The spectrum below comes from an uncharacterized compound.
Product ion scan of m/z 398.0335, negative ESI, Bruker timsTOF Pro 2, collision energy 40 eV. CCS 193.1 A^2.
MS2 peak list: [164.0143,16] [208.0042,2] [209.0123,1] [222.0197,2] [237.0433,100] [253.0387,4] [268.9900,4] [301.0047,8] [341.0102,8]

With [M-H]- as the ion type, we get M = 398.0335 + 1.0073 = 399.0408.
Taking C14H14ClN5O5S from the 207 candidates at 10 ppm (+0.9 ppm error, RDBE 10).
Major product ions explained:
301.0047 C11H10ClN2O4S-, loss of C3H3N3O
237.0433 C11H10ClN2O2-, loss of C3H3N3O3S
Proposed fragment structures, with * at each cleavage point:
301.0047 *S(=O)(=O)c1cnc2c(Cl)c(C(=O)OCC)n(C)c2c1
237.0433 *c1cnc2c(Cl)c(C(=O)OCC)n(C)c2c1
Pretty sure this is CCOC(=O)c1c(Cl)c2ncc(S(=O)(=O)Nc3noc(C)n3)cc2n1C - formula checks out as C14H14ClN5O5S.
